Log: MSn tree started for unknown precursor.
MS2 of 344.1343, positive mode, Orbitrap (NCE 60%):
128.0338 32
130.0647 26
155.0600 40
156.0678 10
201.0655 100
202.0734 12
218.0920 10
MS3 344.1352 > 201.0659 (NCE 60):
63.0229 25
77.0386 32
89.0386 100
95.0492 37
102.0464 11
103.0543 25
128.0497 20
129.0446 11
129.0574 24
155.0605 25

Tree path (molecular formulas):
C16H18N5O4+ -(C5H9N3O2)-> C11H9N2O2+
Precursor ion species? [M+NH4]+
Which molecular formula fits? C16H14N4O4
Give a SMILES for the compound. Cc1ocnc1C(=O)NCc1cccc(-n2ccc(C(=O)O)n2)c1
